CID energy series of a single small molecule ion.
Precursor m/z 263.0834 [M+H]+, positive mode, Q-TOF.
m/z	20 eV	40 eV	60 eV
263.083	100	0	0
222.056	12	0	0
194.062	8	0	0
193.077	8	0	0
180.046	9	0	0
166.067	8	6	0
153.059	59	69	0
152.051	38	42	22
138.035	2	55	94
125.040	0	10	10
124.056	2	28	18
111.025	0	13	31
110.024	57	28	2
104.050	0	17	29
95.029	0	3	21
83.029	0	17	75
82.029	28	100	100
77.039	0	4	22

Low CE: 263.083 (C13H12FN2O3+) most intense. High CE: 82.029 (C4H4NO+) most intense.
- Assigned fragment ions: 153.059 C8H8FNO+, 152.051 C8H7FNO+, 138.035 C7H5FNO+, 125.040 C7H6FO+, 124.056 C7H7FN+, 111.025 C6H4FO+, 110.024 C5H4NO2+, 104.050 C7H6N+
- From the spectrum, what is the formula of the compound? C13H11FN2O3
- Compound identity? 7-fluoro-4-(3-methyl-1,2-oxazole-5-carbonyl)-3,4-dihydro-2H-1,4-benzoxazine
- Structural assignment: Cc1cc(C(=O)N2CCOc3cc(F)ccc32)on1
